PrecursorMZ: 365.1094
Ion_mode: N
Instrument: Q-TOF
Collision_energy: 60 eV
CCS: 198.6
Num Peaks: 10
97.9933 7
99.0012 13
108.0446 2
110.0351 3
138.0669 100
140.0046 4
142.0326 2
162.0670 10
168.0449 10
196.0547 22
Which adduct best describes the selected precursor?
[M-H]-
Ion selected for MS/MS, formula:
C19H17N4O2S-
Interpret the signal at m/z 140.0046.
C5H4N2OS-
What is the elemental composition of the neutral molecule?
C19H18N4O2S
Rings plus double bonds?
13
Which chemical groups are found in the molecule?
amide; benzene ring; pyridine; pyrrolidine; thiazole
Any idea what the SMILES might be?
c1c(CC(=O)N2CCCC2C(=O)Nc2nccs2)cnc2ccccc12
